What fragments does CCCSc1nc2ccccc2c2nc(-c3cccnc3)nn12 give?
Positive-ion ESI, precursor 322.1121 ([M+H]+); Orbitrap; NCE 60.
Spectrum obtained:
+++ [30-100%]: [252.0590 280.0656 [C14H10N5S+]]
++ [5-30%]: [120.0556 123.0137 148.0215 149.0169 194.0840 208.0870 219.0792 248.0933 [C14H10N5+] 251.0512]
